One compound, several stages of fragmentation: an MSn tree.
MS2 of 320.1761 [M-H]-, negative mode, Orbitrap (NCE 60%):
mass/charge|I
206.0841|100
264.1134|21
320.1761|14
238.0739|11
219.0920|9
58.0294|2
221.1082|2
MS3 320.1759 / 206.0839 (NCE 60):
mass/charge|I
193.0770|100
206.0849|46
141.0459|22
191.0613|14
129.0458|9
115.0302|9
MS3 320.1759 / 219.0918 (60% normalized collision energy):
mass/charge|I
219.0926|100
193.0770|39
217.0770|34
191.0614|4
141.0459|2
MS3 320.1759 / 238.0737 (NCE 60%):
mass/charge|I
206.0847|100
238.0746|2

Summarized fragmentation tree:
C20H22N3O-, minus C6H12NO gives C14H10N2-
C20H22N3O-, minus C5H11NO gives C15H11N2-
{"formula": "C20H23N3O", "smiles": "CC(C)(C)NC(=O)CCc1ccc2nc(-c3ccccc3)[nH]c2c1"}
